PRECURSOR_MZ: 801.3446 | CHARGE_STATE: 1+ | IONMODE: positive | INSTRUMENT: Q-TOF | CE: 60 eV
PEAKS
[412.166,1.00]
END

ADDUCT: [2M+Na]+
FORMULA: C20H27N3O3S
FRAGMENTS: 412.166 C20H27N3NaO3S+
